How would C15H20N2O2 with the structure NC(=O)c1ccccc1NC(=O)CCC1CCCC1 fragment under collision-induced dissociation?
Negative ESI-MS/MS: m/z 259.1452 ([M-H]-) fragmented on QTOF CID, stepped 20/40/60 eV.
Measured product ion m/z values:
low abundance (up to 5%)	131.039,158.048
less abundant (5 to 30%)	92.051
abundant (over 30%)	135.057,117.046,241.135,259.146
Collision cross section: 166.4
